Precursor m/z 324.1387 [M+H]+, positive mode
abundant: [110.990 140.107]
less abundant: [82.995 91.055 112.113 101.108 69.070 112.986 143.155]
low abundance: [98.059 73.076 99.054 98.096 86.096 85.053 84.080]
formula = C15H21N3O3S
precursor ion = C15H22N3O3S+
fragments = 143.155 C8H19N2+, 140.107 C8H14NO+, 112.113 C7H14N+, 110.990 C5H3OS+, 101.108 C5H13N2+, 98.059 C5H8NO+, 82.995 C4H3S+, 69.070 C5H9+
rdbe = 7
smiles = O=C(CNC(=O)c1ccsc1)NCCN1CCCCCC1=O
instrument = Bruker timsTOF Pro 2
collision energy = 60 eV
ccs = 170.4
